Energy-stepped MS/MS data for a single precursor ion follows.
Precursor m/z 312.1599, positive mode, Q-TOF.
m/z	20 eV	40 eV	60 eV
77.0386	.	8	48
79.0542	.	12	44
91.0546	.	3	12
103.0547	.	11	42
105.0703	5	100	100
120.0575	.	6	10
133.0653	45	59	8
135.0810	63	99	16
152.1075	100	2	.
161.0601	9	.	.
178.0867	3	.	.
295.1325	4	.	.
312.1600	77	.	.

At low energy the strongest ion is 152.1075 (C9H14NO+), but at high energy 105.0703 (C8H9+) outgrows it.
- Adduct: [M+H]+
- Provide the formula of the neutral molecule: C19H21NO3
- Output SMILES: COc1cccc(CCNC(=O)C2COc3ccccc3C2)c1
- Name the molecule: N-[2-(3-methoxyphenyl)ethyl]-3,4-dihydro-2H-1-benzopyran-3-carboxamide
